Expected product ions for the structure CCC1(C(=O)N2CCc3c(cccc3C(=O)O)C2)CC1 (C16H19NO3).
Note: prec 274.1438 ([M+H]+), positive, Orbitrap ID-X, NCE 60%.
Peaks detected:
41.0385 <9> [C3H5+]
43.0541 <5> [C3H7+]
69.0695 <10> [C5H9+]
91.0539 <30> [C7H7+]
103.0538 <4> [C8H7+]
105.0695 <7> [C8H9+]
115.0539 <94> [C9H7+]
117.0695 <100> [C9H9+]
130.0648 <10> [C9H8N+]
131.0726 <4> [C9H9N+]
133.0644 <6> [C9H9O+]
142.0648 <4> [C10H8N+]
143.0488 <7> [C10H7O+]
158.0597 <6> [C10H8NO+]
160.0752 <3> [C10H10NO+]
176.0704 <4> [C10H10NO2+]
